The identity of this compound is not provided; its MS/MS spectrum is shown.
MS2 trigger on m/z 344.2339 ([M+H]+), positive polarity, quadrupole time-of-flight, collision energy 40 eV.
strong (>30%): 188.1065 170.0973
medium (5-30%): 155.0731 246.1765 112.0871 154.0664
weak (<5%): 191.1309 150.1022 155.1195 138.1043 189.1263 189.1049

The [M+H]+ assignment implies a neutral mass of 344.2339 - 1.0073 = 343.2266 Da.
Got 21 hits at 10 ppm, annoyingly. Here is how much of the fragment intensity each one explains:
C20H29N3O2 +1.9 ppm, 100%
C13H26FN9O +6.4 ppm, 79%
C15H27F2N7 -8.7 ppm, 92%
C16H25N9 +9.7 ppm, 95%
The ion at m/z 246.1765 discriminates the candidates: C20H29N3O2 gives C15H22N2O+, while C16H25N9 offers no subformula.
With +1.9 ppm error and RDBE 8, C20H29N3O2 fits the fragments better than the alternatives.
Sub-formulas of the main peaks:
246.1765 C15H22N2O+, loss of C5H8NO
170.0973 C12H12N+, loss of C8H18N2O2
155.0731 C11H9N+, loss of C9H21N2O2
154.0664 C11H8N+, loss of C9H22N2O2
The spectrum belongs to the C20H29N3O2 compound Cc1ccc(N2CCCC2)c(C(=O)NCCNC(=O)C2CCCC2)c1.
